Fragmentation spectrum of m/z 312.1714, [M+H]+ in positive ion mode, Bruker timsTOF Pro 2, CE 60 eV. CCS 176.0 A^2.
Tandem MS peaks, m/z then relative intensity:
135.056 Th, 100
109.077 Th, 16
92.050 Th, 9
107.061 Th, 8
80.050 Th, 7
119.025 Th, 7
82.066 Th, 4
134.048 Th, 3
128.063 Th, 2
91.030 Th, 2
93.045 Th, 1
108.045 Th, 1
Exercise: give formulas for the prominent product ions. 135.056 C7H7N2O+; 119.025 C6H3N2O+; 109.077 C6H9N2+; 107.061 C6H7N2+; 92.050 C6H6N+; 82.066 C5H8N+; 80.050 C5H6N+. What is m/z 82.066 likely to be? C5H8N+. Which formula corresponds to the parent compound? C18H21N3O2. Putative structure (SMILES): Cc1cncc(NC(=O)NCC2CCOC2c2ccccc2)c1. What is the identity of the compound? 1-(5-methylpyridin-3-yl)-3-{[(2S,3R)-2-phenyloxolan-3-yl]methyl}urea.
